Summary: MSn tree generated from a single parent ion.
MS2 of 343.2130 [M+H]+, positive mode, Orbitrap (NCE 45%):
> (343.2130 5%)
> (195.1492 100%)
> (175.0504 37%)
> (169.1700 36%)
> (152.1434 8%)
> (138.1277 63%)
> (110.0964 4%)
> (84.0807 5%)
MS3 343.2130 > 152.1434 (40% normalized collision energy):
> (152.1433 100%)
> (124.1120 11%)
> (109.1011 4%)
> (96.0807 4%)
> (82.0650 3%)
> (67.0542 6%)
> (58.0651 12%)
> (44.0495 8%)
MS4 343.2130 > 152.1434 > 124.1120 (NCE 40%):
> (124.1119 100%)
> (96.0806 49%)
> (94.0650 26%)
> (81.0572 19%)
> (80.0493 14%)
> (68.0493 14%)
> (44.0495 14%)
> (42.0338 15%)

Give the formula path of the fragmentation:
C19H27N4O2+ -(C9H9N3O2)-> C10H18N+ -(C2H4)-> C8H14N+
Formula	C19H26N4O2
Smiles	Cc1nc2c(NC(=O)N3CCCC4(CCN(C)CC4)C3)cccc2o1
